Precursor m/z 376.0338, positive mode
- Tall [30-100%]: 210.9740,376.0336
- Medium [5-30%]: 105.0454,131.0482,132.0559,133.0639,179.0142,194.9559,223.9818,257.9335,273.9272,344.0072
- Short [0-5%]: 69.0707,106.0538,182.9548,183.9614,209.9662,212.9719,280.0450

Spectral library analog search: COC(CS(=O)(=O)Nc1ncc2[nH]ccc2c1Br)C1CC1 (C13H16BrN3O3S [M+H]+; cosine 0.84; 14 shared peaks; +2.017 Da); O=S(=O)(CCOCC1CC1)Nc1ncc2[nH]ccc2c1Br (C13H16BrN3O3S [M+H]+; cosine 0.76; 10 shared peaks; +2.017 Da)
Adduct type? [M+H]+
Assigned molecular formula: C13H18BrN3O3S
Which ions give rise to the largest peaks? 344.0072 C12H15BrN3O2S+, 273.9272 C7H5BrN3O2S+, 257.9335 C7H5BrN3OS+, 209.9662 C7H5BrN3+, 194.9559 C7H4BrN2+, 132.0559 C7H6N3+
Any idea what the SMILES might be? COC(CS(=O)(=O)Nc1ncc2[nH]ccc2c1Br)C(C)C
MS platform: Bruker timsTOF Pro 2
Collision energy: 20/40/60 eV combined
CCS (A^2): 174.2
